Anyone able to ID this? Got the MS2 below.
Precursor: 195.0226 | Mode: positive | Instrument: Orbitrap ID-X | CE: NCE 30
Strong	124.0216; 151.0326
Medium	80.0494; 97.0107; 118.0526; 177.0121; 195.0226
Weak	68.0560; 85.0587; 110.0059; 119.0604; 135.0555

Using [M+H]+, the arithmetic 195.0226 - 1.0073 gives 194.0153 Da for M.
Within 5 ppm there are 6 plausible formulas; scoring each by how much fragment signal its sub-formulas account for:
C6F2N6 +0.4 ppm, 0%
C8H3F5 -0.9 ppm, 0%
C8H6N2O2S +1.7 ppm, 97%
C7H8ClFO3 +3.7 ppm, 0%
C5H7FN2O3S -4.2 ppm, 15%
Under C8H6N2O2S, m/z 151.0326 reads as C7H7N2S+; under C5H7FN2O3S it has no valid formula.
We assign C8H6N2O2S, which fits the MS/MS peaks best (+1.7 ppm; RDBE = 7).
Interpretation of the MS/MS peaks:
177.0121 C8H5N2OS+, loss of water (H2O)
151.0326 C7H7N2S+, loss of carbon dioxide (CO2)
Substructure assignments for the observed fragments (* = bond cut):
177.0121 *C(=O)c1ccc(-c2ccn[nH]2)s1
151.0326 *c1ccc(-c2ccn[nH]2)s1
This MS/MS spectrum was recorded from O=C(O)c1ccc(-c2ccn[nH]2)s1, which has the formula C8H6N2O2S.
